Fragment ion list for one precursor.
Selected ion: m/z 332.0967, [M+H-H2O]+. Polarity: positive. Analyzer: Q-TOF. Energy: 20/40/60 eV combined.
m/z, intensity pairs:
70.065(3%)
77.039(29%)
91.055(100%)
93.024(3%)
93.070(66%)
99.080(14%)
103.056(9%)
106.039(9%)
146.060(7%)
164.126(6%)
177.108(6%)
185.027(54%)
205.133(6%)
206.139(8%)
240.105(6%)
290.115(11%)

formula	C17H19NO5S
name	2-{2-[(2-methoxy-5-methylbenzenesulfonamido)methyl]phenyl}acetic acid
smiles	COc1ccc(C)cc1S(=O)(=O)NCc1ccccc1CC(=O)O
